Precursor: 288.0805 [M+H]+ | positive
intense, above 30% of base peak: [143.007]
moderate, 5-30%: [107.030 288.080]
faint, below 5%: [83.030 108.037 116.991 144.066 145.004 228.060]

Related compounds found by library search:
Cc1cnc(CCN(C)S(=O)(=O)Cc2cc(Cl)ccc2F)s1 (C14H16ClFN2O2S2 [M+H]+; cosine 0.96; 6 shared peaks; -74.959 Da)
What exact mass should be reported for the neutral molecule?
287.0724
What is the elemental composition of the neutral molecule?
C13H15ClFNO3
Which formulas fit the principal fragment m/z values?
143.007 C7H5ClF+, 108.037 C7H5F+, 107.030 C7H4F+
SMILES:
COC(=O)C1CN(Cc2ccc(Cl)cc2F)CCO1
MS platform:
Bruker timsTOF Pro 2
Which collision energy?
20/40/60 eV combined
CCS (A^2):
163.4
